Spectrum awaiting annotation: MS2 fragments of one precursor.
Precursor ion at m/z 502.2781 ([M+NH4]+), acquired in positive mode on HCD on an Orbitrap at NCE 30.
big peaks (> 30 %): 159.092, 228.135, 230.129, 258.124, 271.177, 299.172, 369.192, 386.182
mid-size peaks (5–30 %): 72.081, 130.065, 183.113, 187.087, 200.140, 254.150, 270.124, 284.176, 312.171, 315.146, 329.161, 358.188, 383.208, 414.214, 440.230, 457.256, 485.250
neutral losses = H3N (ammonia from the adduct) to 485.250, CH3NO (formamide (or NH3 + CO)) to 457.256
formula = C24H32N6O5
rdbe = 12
smiles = CC1NC(=O)CNC(=O)C(C(C)C)NC(=O)C(C)NC(=O)C(Cc2c[nH]c3ccccc23)NC1=O
